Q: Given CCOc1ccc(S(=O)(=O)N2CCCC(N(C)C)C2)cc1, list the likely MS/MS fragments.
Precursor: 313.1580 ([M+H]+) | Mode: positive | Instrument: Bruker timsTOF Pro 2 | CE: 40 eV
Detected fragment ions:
#m/z (Th)	Rel. Int.
77.0392	0.10
91.0546	0.07
103.0544	0.02
109.0290	0.16
121.0653	0.48
137.0604	0.23
149.0719	0.23
185.0274	1.00
268.1013	0.03
CCS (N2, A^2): 172.4
